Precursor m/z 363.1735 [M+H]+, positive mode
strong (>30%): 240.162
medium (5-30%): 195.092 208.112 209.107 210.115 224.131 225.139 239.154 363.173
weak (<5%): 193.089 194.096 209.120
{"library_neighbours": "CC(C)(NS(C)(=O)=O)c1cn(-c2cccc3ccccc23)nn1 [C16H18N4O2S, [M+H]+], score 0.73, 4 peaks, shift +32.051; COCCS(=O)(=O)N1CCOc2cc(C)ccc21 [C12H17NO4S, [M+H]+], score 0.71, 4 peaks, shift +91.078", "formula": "C19H26N2O3S", "fragments": "239.154 C16H19N2+; 225.139 C15H17N2+; 208.112 C15H14N+", "smiles": "O=S(=O)(O)CCCNc1c(C)cc(-c2cc(C)c(N)c(C)c2)cc1C", "name": "TMB-PS", "instrument": "Orbitrap ID-X, MSn scans merged into one pseudo-MS2", "collision_energy": "merged NCE 20/30/40/60"}
